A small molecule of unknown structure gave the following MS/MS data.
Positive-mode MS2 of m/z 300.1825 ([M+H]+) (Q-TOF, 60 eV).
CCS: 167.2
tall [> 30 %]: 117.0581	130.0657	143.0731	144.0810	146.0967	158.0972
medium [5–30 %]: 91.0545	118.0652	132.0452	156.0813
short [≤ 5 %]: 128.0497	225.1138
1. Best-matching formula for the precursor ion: C16H22N5O+
2. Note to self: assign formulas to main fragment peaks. 146.0967 C10H12N+, 143.0731 C10H9N+, 130.0657 C9H8N+
3. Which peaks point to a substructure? 91.0545 = benzyl/tropylium
4. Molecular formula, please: C16H21N5O
5. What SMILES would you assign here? CCc1nc(CN2c3ccccc3C(C(N)=O)CC2C)n[nH]1
6. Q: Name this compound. 1-[(5-ethyl-1H-1,2,4-triazol-3-yl)methyl]-2-methyl-1,2,3,4-tetrahydroquinoline-4-carboxamide
